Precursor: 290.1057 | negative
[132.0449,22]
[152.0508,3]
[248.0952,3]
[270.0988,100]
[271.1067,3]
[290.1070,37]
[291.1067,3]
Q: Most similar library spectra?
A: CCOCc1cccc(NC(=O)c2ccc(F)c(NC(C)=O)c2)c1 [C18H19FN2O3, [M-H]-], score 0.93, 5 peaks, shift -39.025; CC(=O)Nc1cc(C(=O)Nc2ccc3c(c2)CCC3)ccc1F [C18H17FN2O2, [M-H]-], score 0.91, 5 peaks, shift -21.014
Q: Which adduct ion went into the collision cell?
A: [M-H]-
Q: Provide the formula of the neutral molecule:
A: C13H14FN5O2
Q: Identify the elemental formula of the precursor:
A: C13H13FN5O2-
Q: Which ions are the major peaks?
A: 271.1067 C13H13N5O2-, 270.0988 C13H12N5O2-, 248.0952 C11H11FN5O-, 132.0449 C8H6NO-
Q: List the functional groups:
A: amide; benzene ring; aryl fluoride
Q: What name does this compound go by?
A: N-(1,3-dimethyl-1H-1,2,4-triazol-5-yl)-3-acetamido-4-fluorobenzamide
Q: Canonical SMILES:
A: CC(=O)Nc1cc(C(=O)Nc2nc(C)nn2C)ccc1F
Q: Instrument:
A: Bruker timsTOF Pro 2
Q: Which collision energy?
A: 20 eV
Q: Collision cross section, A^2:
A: 179.3
